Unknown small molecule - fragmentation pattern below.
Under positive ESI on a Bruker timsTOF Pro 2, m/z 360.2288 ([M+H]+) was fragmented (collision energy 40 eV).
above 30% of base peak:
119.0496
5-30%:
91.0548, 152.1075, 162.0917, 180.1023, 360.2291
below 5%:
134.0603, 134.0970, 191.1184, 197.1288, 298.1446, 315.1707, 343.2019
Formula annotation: C20H29N3O3. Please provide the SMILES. CN(C)C(=O)c1cccc(CN2CCC(C3OCCC3C(N)=O)CC2)c1.
